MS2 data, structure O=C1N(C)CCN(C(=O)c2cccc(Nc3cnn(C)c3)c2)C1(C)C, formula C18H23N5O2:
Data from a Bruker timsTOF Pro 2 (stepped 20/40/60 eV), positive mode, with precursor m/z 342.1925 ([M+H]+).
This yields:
# +++ above 30% of base peak
172.0878 200.0830 257.1409
# ++ 5-30%
145.0768 155.0612 157.0645 342.1936
# + below 5%
104.0500 128.0502 131.0611 171.0802 314.1982
